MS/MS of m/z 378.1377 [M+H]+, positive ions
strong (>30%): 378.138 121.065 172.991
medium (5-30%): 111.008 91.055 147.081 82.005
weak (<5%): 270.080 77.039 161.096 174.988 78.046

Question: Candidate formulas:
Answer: C19H23NO5S (+1.9 ppm), C18H26Cl2FNO2 (-5.4 ppm), C12H23F4N5S2 (-7.1 ppm); 98 CHNOPSFCl formulas within 10 ppm
Question: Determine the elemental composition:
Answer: C19H23NO5S
Question: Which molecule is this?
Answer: 1-(5-methanesulfonylfuran-2-carbonyl)-4-[(4-methoxyphenyl)methyl]piperidine
Question: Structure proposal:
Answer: COc1ccc(CC2CCN(C(=O)c3ccc(S(C)(=O)=O)o3)CC2)cc1
Question: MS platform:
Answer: Bruker timsTOF Pro 2
Question: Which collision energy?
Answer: stepped 20/40/60 eV
Question: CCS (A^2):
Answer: 197.4
